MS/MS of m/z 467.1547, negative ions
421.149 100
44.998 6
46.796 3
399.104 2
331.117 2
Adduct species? [M+HCOO]-. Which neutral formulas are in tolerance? C20H21F3N4O3 (-0.2 ppm), C15H22ClF3N8O (+1.8 ppm), C15H30ClF3N4S2 (+3.0 ppm), C18H26F3N2O4P (-4.1 ppm); 94 CHNOPSFCl formulas within 5 ppm. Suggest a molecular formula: C20H21F3N4O3. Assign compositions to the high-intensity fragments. 421.149 C20H20F3N4O3-. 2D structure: O=C(Cn1nc(C(=O)N2CCOCC2)cc1C1CC1)Nc1cccc(C(F)(F)F)c1. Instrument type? Orbitrap ID-X. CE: 15% (normalized).
